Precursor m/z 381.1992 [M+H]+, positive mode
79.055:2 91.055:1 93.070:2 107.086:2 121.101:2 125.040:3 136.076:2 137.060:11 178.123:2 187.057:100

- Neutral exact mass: 380.1911
- What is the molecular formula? C20H26F2N2O3
- RDBE: 8
- Structure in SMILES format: COc1ccc(CNC(=O)N2CC3(CC=CC3)C2C(C)C)cc1OC(F)F
- MS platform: Bruker timsTOF Pro 2
- Collision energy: 40 eV
- Collision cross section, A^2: 190.2
